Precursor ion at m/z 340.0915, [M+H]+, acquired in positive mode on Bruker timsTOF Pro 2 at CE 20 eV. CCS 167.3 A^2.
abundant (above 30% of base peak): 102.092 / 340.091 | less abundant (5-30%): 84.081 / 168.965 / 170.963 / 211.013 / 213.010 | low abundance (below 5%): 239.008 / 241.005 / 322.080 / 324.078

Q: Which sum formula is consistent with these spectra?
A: C16H22BrNO2
Q: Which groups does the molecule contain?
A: amide, alcohol, benzene ring, piperidine, aryl bromide
Q: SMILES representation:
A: CCC(Cc1cccc(Br)c1)C(=O)N1CCC(O)CC1
Q: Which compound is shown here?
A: 2-[(3-bromophenyl)methyl]-1-(4-hydroxypiperidin-1-yl)butan-1-one
